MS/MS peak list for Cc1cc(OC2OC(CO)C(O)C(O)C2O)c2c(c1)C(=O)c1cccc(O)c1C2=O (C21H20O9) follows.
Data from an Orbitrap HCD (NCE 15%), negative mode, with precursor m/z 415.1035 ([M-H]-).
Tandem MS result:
253.0494; 100 C15H9O4-
295.0596; 11 C17H11O5-
277.0493; 10 C17H9O4-
267.0650; 3 C16H11O4-
113.0242; 3 C5H5O3-
101.0242; 2 C4H5O3-
